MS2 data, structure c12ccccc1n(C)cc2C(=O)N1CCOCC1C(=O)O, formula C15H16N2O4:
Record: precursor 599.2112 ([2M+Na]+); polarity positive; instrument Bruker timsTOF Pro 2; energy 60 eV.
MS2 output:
30-100%: 158.0595 [C10H8NO+] | 5-30%: 158.0660,159.0569 [C9H7N2O+],198.0531
